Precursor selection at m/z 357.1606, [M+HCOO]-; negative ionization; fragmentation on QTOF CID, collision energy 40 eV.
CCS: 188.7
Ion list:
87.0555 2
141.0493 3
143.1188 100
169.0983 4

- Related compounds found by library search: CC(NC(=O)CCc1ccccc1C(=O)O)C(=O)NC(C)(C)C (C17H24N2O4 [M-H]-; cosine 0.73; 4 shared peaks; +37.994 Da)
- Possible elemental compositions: C15H30Cl2O2 (+0.4 ppm), C22H20N2 (-0.8 ppm), C14H24N4O2S (+1.3 ppm), C19H21FN2O (-4.5 ppm), C11H23ClF2N6 (-5.4 ppm); 29 CHNOPSFCl formulas within 10 ppm
- Formula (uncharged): C14H24N4O2S
- Which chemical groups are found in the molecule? amide, urea, thiazole
- Assigned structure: CC(NC(=O)NC(C)C(=O)NC(C)(C)C)c1csc(C)n1
